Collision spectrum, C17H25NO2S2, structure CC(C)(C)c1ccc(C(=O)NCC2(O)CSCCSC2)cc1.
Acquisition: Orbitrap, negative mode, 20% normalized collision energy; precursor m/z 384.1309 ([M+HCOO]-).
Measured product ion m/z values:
High [above 30% of base peak]: [44.998,338.126 [C17H24NO2S2-]]
Mid [5-30%]: [278.122 [C15H20NO2S-]]
Low [below 5%]: [316.120,320.115 [C17H22NOS2-]]
